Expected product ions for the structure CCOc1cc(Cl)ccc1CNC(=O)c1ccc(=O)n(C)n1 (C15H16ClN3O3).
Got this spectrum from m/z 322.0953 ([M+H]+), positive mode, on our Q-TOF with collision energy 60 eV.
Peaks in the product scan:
productMz=77.0390 | RelativeIntensity=1000
productMz=141.0100 | RelativeIntensity=552
productMz=125.0155 | RelativeIntensity=505
productMz=105.0700 | RelativeIntensity=298
productMz=89.0386 | RelativeIntensity=288
productMz=90.0419 | RelativeIntensity=216
productMz=113.0229 | RelativeIntensity=199
productMz=93.0584 | RelativeIntensity=162
productMz=250.0056 | RelativeIntensity=21
Collision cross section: 183.8
